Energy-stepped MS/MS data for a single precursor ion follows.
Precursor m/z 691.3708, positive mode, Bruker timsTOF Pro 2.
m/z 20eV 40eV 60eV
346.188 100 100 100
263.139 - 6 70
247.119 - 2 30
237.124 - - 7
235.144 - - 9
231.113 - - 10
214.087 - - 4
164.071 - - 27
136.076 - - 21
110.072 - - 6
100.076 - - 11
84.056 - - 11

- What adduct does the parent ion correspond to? [2M+H]+
- Composition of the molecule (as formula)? C17H23N5O3
- Report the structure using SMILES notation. COC1CC(c2nncn2C)N(C(=O)c2noc3c2CCCCC3)C1
